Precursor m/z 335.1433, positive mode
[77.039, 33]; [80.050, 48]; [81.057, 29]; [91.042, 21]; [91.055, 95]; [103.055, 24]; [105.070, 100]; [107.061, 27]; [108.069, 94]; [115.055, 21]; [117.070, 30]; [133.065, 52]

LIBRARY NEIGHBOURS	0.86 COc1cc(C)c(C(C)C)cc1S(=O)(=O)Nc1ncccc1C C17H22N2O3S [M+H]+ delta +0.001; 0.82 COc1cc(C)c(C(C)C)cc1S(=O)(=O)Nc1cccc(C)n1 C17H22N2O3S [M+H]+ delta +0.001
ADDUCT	[M+H]+
CANDIDATE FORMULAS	C17H22N2O3S (+2.7 ppm), C15H24FO5P (+4.4 ppm), C12H22F4N2O2S (+6.6 ppm), C10H19FN8O2S (+7.3 ppm); 62 CHNOPSFCl formulas within 10 ppm
FORMULA	C17H22N2O3S
DIAGNOSTIC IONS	77.039 = phenyl
SMILES	COc1ccc(C(C)(C)C)cc1S(=O)(=O)Nc1ncccc1C
INSTRUMENT	Bruker timsTOF Pro 2
COLLISION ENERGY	60 eV
CCS	179.8
